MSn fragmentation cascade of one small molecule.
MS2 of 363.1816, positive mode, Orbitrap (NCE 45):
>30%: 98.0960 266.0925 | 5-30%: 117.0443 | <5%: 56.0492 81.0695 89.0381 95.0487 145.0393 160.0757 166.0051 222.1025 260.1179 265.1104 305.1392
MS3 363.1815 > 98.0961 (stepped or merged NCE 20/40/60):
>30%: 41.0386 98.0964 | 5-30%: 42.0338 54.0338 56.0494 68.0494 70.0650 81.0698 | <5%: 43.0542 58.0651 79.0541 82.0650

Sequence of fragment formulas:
C21H23N4O2+ -(C15H11N3O2)-> C6H12N+
Question: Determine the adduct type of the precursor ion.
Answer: [M+H]+
Question: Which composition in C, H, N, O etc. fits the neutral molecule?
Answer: C21H22N4O2
Question: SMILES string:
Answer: CC1CN(C(=O)c2nc(-c3ccccc3)n(-c3ccccc3)n2)CC(C)O1
